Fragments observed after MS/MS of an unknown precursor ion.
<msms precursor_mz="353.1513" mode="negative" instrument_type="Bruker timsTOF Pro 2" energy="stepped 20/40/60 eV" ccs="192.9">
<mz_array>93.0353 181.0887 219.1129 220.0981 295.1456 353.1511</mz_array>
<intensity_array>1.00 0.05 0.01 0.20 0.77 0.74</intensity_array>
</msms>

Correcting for [M-H]-, the parent compound comes out at 353.1513 + 1.0073 = 354.1586 Da.
67 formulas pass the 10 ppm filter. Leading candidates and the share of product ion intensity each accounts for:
C13H22N8O2S -0.2 ppm, 100%
C17H23FN2O5 -1.5 ppm, 100%
C20H22N2O4 +1.7 ppm, 100%
C10H20F2N8O4 +2.9 ppm, 100%
Candidate C20H22N2O4 preferred (+1.7 ppm, RDBE 11); candidates such as C13H22N8O2S achieve the same coverage only with more heteroatom kinds.
Explained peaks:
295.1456 C18H19N2O2-, loss of C2H2O2
93.0353 C6H5O-, loss of C14H16N2O3
Assigned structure O=C(COc1ccccc1)Nc1ccc(CC(=O)N2CCOCC2)cc1; molecular formula C20H22N2O4.
